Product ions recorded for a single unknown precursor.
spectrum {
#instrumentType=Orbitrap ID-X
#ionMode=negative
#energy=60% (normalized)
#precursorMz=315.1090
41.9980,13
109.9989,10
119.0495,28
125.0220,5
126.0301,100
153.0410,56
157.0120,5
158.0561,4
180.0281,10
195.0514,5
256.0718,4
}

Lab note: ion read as [M-H]-, so M = 315.1090 + 1.0073 = 316.1163 Da.
Accurate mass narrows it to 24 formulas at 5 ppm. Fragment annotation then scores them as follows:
C10H17ClN8O2 -0.1 ppm, 96%
C9H17N8O3P +0.5 ppm, 98%
C10H16F4N4O3 +1.3 ppm, 57%
C15H16N4O4 -2.8 ppm, 100%
C13H15F3N4O2 +5.0 ppm, 88%
Parsimony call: C15H16N4O4 (-2.8 ppm, RDBE 10) beats C9H17N8O3P, which covers the fragments equally but needs more heteroatom kinds.
Diagnostic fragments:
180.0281 C6H4N4O3-, loss of C9H11O
153.0410 C5H5N4O2-, loss of C10H10O2
126.0301 C4H4N3O2-, loss of C11H11NO2
119.0495 C8H7O-, loss of C7H8N4O3
41.9980 CNO-, loss of C14H15N3O3; cyanate
For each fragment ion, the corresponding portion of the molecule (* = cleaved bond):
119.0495 *c1ccc(C(C)=O)cc1
The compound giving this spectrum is 4-acetyl-N-[(4,6-dimethoxy-1,3,5-triazin-2-yl)methyl]benzamide, C15H16N4O4, SMILES COc1nc(CNC(=O)c2ccc(C(C)=O)cc2)nc(OC)n1.
